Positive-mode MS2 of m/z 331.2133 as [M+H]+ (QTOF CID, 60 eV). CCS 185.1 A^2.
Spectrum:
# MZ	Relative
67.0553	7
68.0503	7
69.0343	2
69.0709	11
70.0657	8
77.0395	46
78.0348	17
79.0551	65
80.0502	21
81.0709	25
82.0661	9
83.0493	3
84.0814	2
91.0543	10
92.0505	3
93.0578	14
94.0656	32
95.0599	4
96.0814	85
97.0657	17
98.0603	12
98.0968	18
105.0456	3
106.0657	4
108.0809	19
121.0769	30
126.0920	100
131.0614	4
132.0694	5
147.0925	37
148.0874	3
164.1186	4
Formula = C18H26N4O2
Smiles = O=C(CCN1CC(O)C2(CC2)C1)N1CCN(c2ccccn2)CC1
